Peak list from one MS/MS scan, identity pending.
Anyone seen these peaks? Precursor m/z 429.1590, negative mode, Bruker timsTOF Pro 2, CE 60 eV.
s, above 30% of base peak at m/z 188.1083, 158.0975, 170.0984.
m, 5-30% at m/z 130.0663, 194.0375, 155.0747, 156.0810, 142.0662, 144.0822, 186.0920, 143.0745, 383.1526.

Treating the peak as [M+HCOO]- leaves a neutral of 429.1590 - 44.9982 = 384.1608 Da.
Elemental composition C22H25ClN2O2 (+0.9 ppm, RDBE 11), picked from 97 formulas within 10 ppm.
Reading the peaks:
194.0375 C10H9ClNO-, loss of C13H17NO3
188.1083 C12H14NO-, loss of C11H12ClNO3
170.0984 C12H12N-, loss of C11H14ClNO4
158.0975 C11H12N-, loss of C12H14ClNO4
156.0810 C11H10N-, loss of C12H16ClNO4
155.0747 C11H9N-, loss of C12H17ClNO4
130.0663 C9H8N-, loss of C14H18ClNO4
Substructure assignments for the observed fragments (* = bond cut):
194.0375 *C(C)C(=O)NCc1ccc(Cl)cc1
188.1083 *N1CC2(CCOCC2)c2ccccc21
Result: N-[(4-chlorophenyl)methyl]-2-{1,2-dihydrospiro[indole-3,4'-oxan]-1-yl}propanamide | C22H25ClN2O2 | CC(C(=O)NCc1ccc(Cl)cc1)N1CC2(CCOCC2)c2ccccc21
